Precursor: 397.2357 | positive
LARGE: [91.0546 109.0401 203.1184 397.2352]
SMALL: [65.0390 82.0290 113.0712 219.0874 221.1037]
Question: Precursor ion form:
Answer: [M+H]+
Question: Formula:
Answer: C21H28N6O2
Question: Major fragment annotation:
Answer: 203.1184 C12H15N2O+, 109.0401 C5H5N2O+, 91.0546 C7H7+
Question: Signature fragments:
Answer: 91.0546 = benzyl/tropylium
Question: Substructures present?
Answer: amide, tertiary amine, urea, benzene ring, piperazine, pyrazole
Question: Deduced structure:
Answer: Cn1cc(C(=O)N2CCN(C(=O)N3CCN(Cc4ccccc4)CC3)CC2)cn1
Question: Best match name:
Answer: 1-(4-benzylpiperazine-1-carbonyl)-4-(1-methyl-1H-pyrazole-4-carbonyl)piperazine
Question: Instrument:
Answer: Bruker timsTOF Pro 2
Question: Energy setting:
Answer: 20/40/60 eV combined
Question: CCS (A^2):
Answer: 191.6
